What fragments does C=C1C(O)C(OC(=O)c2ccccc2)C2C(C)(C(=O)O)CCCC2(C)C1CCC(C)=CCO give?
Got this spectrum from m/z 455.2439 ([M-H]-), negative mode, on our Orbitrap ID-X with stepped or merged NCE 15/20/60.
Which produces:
60.993	0.48
121.029	0.43
157.102	0.07
173.133	0.20
235.148	0.06
237.164	0.07
241.195	0.04
253.195	1.00
271.205	0.62
303.195	0.04
333.205	0.24
409.169	0.05
